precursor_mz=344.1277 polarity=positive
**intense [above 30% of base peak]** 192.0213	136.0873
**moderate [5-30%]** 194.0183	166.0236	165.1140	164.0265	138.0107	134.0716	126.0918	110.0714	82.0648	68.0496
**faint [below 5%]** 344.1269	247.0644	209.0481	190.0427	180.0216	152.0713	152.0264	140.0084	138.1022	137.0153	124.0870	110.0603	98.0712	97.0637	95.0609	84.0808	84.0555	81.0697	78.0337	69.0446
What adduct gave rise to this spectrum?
[M+H]+
Formula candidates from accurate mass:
C9H20Cl2FN9 (+0.4 ppm), C14H21N3O5S (+0.7 ppm), C17H18ClN5O (+1.3 ppm); 69 CHNOPSFCl formulas within 10 ppm
Elemental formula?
C17H18ClN5O
Propose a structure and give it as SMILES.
Cc1nc2n(n1)CC(NCc1cc(-c3ccc(Cl)cc3)no1)CC2
Instrument:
Bruker timsTOF Pro 2
Collision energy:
40 eV
CCS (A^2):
180.6
